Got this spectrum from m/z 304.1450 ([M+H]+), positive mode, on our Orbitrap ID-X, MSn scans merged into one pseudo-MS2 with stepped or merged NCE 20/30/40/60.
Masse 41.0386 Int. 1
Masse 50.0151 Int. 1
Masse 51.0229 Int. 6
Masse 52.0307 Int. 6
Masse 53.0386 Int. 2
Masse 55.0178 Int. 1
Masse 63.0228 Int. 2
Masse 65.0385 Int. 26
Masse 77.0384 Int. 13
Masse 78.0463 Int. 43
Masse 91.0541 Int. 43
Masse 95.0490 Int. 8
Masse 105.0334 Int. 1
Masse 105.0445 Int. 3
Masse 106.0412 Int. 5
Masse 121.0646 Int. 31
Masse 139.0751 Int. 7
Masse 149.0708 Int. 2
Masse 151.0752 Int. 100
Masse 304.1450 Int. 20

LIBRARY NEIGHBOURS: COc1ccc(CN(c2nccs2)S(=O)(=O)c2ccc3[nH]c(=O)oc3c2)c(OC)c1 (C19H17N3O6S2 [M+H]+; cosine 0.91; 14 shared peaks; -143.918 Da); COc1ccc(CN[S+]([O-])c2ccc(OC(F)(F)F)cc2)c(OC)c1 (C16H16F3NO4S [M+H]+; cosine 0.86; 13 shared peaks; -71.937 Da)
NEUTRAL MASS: 303.1383
FORMULA: C16H18FN3O2
NAME: 6-Cyclopropyl-N-[(2,4-dimethoxyphenyl)methyl]-5-fluoropyrimidin-4-amine
SMILES: COc1ccc(CNc2ncnc(C3CC3)c2F)c(OC)c1
